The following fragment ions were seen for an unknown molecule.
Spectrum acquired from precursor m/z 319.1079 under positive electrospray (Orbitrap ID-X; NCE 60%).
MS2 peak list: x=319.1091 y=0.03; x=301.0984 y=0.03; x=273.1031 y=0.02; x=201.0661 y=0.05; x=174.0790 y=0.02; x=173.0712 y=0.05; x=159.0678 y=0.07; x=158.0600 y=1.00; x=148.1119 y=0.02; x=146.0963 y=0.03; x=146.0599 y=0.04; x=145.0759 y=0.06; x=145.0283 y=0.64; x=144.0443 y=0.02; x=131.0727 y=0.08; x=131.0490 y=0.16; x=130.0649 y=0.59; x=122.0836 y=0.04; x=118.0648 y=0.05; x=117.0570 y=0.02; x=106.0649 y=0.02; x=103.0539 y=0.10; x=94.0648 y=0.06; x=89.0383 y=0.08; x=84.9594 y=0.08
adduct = [M+H]+
formula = C19H14N2O3
groups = amide, benzene ring, pyridine, furan
smiles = c1cc(-c2ccco2)ncc1CNC(=O)c1cc2ccccc2o1
